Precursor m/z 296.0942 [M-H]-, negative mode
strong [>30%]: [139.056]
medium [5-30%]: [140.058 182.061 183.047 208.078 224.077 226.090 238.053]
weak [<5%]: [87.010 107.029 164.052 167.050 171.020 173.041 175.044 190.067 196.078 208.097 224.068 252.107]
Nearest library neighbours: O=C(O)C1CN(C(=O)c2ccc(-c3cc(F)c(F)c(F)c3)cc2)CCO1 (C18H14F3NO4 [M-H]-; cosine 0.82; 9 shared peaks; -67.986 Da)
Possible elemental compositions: C14H16FNO5 (+0.8 ppm), C10H15N7O2S (+2.3 ppm), C9H19N3O6S (+6.8 ppm), C13H17FN3O2P (-9.3 ppm); 34 CHNOPSFCl formulas within 10 ppm
Which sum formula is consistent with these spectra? C14H16FNO5
Q: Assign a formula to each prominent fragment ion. 226.090 C11H13FNO3-, 208.078 C11H11FNO2-, 139.056 C8H8FO-
Annotated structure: COCc1cc(C(=O)N2CCOC(C(=O)O)C2)ccc1F
What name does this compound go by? 4-[4-fluoro-3-(methoxymethyl)benzoyl]morpholine-2-carboxylic acid
MS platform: Bruker timsTOF Pro 2
Energy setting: 40 eV
CCS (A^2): 165.2
